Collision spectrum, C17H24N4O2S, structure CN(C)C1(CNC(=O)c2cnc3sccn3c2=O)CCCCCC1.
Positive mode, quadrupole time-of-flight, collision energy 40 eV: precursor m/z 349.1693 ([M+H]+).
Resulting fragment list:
|mz|RA|
|-----|-----|
|67.055|4|
|109.102|8|
|111.002|6|
|178.992|100|
|180.988|5|
|196.018|5|
